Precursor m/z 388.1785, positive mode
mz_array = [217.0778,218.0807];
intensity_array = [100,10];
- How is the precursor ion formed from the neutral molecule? [M+H]+
- Which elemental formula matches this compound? C19H22FN5O3
- Enter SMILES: c1(-n2ncc(C(=O)N(C)Cc3nc(CCOC)no3)c2CC)ccc(F)cc1
- Which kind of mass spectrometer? Bruker timsTOF Pro 2
- Collision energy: 20 eV
- Collision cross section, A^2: 182.1
